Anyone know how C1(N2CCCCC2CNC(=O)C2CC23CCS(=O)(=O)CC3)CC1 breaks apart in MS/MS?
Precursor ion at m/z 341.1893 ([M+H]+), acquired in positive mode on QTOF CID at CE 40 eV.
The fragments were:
79.055   14 [C6H7+];
81.070   32 [C6H9+];
93.070   38 [C7H9+];
98.098   13 [C6H12N+];
112.113   19 [C7H14N+];
138.129   100 [C9H16N+];
284.132   17 [C14H22NO3S+];
341.190   53 [C17H29N2O3S+]
CCS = 175.7
